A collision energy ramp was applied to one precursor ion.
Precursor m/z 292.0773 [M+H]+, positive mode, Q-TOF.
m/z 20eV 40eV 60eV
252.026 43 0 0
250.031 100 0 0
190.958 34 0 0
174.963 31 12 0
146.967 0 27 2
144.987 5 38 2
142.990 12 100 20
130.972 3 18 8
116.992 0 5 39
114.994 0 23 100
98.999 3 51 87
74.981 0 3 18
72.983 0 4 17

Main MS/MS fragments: 250.031 C9H13ClNO3S+, 190.958 C6H4ClO3S+, 174.963 C6H4ClO2S+, 146.967 C5H4ClOS+, 130.972 C5H4ClS+, 98.999 C5H4Cl+
Composition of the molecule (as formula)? C12H18ClNO3S
Write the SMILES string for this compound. CCCNS(=O)(=O)c1cc(Cl)ccc1OCCC
